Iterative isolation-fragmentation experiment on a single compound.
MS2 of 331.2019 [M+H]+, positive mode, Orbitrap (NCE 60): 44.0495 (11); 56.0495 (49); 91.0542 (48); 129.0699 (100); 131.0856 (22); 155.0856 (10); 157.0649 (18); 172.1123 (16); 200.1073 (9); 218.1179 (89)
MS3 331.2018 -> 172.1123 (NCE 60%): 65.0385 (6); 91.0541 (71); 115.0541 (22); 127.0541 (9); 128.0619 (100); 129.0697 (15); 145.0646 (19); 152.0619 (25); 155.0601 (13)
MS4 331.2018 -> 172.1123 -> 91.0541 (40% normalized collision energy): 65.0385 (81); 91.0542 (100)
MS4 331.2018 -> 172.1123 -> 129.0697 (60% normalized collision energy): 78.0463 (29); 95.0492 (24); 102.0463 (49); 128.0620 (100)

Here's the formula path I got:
C19H27N2O3+ -(C7H13NO3)-> C12H14N+ -(C5H7N)-> C7H7+
C19H27N2O3+ -(C7H13NO3)-> C12H14N+ -(C2H5N)-> C10H9+
{"formula": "C19H26N2O3", "name": "rac-(3R,4S)-1-[1-(cyclopentylcarbamoyl)ethyl]-4-phenylpyrrolidine-3-carboxylic acid", "smiles": "CC(C(=O)NC1CCCC1)N1CC(C(=O)O)C(c2ccccc2)C1"}
